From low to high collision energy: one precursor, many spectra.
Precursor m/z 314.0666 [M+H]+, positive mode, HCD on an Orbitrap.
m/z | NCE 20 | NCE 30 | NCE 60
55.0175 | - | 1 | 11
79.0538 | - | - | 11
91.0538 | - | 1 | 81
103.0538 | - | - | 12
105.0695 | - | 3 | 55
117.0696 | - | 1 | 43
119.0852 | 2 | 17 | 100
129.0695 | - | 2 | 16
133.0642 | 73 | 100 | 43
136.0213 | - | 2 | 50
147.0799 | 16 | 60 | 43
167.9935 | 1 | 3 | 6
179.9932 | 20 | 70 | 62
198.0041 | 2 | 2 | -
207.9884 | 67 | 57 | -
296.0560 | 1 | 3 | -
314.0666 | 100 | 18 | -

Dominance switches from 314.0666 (C17H16NOS2+) to 119.0852 (C9H11+) across the collision energy range.
Assigned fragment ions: 207.9884 C9H6NOS2+; 179.9932 C8H6NS2+; 147.0799 C10H11O+; 136.0213 C7H6NS+; 133.0642 C9H9O+; 129.0695 C10H9+; 119.0852 C9H11+; 117.0696 C9H9+
Write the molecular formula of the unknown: C17H15NOS2
Output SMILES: c1c(C)ccc(C(=O)CSc2nc3ccccc3s2)c1C
